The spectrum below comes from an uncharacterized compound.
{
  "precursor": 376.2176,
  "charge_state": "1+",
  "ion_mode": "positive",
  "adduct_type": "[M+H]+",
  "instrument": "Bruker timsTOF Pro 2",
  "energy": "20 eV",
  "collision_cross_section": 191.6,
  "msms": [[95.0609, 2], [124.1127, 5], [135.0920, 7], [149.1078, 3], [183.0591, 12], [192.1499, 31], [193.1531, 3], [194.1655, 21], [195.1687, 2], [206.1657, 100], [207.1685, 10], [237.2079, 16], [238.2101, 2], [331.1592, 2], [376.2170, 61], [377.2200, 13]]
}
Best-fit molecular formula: C19H29N5OS. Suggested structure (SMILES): CCN1CCCC(CN(C)C(=O)Nc2cscc2C)C1c1cnn(C)c1.
